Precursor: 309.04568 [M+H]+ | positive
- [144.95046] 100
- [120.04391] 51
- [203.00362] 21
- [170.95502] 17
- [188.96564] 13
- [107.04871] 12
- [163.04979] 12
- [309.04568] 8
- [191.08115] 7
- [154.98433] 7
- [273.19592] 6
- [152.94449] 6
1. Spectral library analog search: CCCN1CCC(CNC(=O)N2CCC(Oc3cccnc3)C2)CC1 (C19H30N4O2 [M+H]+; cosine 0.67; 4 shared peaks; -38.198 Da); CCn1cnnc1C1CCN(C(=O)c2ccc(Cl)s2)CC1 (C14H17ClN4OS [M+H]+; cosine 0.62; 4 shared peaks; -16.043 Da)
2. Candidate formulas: C14H13ClN2O2S (-0.7 ppm), C7H16Cl2FN4O2P (+3.9 ppm), C16H14Cl2O2 (+4.3 ppm); 42 CHNOPSFCl formulas within 5 ppm
3. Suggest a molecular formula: C14H13ClN2O2S
4. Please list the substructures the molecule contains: amide; benzene ring; thiophene; aryl chloride
5. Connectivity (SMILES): CCOc1ccccc1C=NNC(=O)c1ccc(Cl)s1
6. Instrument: Orbitrap ID-X
7. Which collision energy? NCE 30%
